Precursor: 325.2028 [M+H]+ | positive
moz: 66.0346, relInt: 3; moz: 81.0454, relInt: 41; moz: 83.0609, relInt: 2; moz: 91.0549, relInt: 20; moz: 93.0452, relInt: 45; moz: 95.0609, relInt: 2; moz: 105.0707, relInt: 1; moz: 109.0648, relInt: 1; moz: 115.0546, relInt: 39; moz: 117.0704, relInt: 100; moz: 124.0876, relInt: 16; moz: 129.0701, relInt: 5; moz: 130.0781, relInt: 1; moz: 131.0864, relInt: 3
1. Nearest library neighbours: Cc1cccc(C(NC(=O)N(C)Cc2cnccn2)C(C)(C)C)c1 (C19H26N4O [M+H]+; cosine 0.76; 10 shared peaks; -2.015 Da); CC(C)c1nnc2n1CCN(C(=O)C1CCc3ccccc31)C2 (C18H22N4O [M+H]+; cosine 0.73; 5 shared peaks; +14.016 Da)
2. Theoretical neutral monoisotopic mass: 324.1950
3. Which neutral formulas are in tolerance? C16H33FOS2 (-0.5 ppm), C19H24N4O (+1.6 ppm), C15H29FO6 (+2.2 ppm), C9H22F2N10O (+2.8 ppm), C15H30ClFN2O2 (-7.6 ppm); 25 CHNOPSFCl formulas within 10 ppm
4. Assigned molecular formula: C19H24N4O
5. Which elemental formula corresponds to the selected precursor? C19H25N4O+
6. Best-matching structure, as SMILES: CC1CCCc2ccccc2C1NC(=O)N(C)Cc1cnccn1
7. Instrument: Bruker timsTOF Pro 2
8. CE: 60 eV
9. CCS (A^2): 180.3
